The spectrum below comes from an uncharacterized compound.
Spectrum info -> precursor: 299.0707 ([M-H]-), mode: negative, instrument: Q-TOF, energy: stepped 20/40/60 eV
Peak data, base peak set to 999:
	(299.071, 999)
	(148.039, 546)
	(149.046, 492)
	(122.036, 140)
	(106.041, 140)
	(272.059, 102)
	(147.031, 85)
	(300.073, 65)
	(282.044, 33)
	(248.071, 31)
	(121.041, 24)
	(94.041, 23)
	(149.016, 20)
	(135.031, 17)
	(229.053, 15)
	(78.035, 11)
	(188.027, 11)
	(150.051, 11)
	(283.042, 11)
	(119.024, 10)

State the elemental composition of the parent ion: C15H12ClN4O-. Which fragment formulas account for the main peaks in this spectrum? 282.044 C15H9ClN3O-, 272.059 C14H11ClN3O-, 248.071 C14H8N4O-, 149.046 C6H5N4O-, 148.039 C6H4N4O-, 147.031 C6H3N4O-, 122.036 C5H4N3O-, 106.041 C5H4N3-. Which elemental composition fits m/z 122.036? C5H4N3O-. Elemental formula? C15H13ClN4O. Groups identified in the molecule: aniline nitrogen, benzene ring, pyrimidine, aryl chloride. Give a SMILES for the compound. Cc1noc2ncnc(NC3CCc4c(Cl)cccc43)c12.
